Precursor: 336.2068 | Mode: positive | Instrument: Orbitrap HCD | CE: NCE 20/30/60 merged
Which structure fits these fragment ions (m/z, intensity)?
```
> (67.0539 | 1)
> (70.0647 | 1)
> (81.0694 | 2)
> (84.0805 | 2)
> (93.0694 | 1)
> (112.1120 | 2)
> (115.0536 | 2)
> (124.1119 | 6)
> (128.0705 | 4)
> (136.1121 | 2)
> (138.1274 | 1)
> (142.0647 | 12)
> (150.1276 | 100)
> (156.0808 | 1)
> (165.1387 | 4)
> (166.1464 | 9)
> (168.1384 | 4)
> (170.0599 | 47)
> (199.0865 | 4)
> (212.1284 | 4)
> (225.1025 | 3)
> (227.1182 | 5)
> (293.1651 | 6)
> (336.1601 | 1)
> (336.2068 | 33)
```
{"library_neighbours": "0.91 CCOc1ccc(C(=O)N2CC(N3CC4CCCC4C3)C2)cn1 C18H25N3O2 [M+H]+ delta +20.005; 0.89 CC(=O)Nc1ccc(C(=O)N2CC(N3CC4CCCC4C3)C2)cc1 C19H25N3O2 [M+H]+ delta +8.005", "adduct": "[M+H]+", "formula": "C21H25N3O", "fragments": "293.1651 C19H21N2O+, 227.1182 C14H15N2O+, 170.0599 C11H8NO+, 166.1464 C10H18N2+, 165.1387 C10H17N2+, 150.1276 C10H16N+, 142.0647 C10H8N+, 124.1119 C8H14N+", "rdbe": "11", "smiles": "Cc1ccnc2ccc(C(=O)N3CC(N4CC5CCCC5C4)C3)cc12"}
